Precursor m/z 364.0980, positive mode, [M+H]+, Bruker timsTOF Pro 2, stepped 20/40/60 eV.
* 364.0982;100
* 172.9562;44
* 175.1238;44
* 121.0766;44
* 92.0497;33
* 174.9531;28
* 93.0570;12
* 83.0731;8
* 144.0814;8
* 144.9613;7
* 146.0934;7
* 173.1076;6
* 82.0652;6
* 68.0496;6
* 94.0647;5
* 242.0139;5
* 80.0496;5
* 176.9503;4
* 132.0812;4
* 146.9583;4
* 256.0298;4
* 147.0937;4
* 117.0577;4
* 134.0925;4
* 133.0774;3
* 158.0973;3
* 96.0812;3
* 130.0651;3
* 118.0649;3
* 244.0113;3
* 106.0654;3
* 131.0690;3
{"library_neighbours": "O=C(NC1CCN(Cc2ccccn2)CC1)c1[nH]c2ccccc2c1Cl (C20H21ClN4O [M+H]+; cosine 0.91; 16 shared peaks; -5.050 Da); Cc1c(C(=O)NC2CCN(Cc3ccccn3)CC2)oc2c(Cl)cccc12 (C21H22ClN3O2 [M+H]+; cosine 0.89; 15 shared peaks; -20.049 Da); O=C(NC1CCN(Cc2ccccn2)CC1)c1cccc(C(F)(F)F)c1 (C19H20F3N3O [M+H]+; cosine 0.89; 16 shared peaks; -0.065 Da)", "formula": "C18H19Cl2N3O", "fragments": "175.1238 C11H15N2+, 172.9562 C7H3Cl2O+, 121.0766 C7H9N2+", "name": "2,4-dichloro-N-{1-[(pyridin-2-yl)methyl]piperidin-4-yl}benzamide", "smiles": "O=C(NC1CCN(Cc2ccccn2)CC1)c1ccc(Cl)cc1Cl"}
